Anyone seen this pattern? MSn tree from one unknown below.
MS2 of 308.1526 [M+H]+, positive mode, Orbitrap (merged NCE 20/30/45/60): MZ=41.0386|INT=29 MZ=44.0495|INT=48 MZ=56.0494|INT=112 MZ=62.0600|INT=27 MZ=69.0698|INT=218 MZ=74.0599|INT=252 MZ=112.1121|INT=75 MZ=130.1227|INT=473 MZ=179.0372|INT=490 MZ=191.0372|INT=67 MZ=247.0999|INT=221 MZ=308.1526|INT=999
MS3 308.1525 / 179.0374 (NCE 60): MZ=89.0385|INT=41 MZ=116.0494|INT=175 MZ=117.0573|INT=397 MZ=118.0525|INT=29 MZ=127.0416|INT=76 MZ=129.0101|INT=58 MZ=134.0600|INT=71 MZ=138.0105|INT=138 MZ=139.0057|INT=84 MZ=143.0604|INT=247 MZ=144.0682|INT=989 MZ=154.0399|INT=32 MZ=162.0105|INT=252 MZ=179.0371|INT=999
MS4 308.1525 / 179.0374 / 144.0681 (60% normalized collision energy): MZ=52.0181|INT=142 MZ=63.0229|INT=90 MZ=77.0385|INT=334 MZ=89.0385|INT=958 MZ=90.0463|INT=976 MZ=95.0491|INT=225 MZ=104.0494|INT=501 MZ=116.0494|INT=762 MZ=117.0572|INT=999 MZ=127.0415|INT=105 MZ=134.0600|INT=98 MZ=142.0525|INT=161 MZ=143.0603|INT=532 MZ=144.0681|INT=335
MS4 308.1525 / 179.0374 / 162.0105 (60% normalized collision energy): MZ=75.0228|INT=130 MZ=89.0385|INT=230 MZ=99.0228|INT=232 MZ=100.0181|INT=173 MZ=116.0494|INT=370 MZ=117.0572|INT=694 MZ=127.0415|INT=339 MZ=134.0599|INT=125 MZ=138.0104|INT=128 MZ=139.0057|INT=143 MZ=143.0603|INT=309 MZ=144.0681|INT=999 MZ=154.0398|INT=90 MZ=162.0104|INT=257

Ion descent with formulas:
C16H23ClN3O+, minus C7H15NO gives C9H8ClN2+, minus Cl gives C9H8N2+
C16H23ClN3O+, minus C7H15NO gives C9H8ClN2+, minus H3N gives C9H5ClN+
Q: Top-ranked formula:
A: C16H22ClN3O
Q: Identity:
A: Cletoquine
Q: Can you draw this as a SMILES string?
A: CC(CCCNCCO)Nc1ccnc2cc(Cl)ccc12
